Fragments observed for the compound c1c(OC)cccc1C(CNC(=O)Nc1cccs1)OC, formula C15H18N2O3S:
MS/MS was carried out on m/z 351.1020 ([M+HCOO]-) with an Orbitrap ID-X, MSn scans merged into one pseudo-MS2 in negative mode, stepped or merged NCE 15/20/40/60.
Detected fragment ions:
m/e | abundance
41.998 | 14
44.998 | 5
98.007 | 100
132.045 | 9
133.053 | 13
141.013 | 3
148.077 | 30
273.070 | 4
305.097 | 56
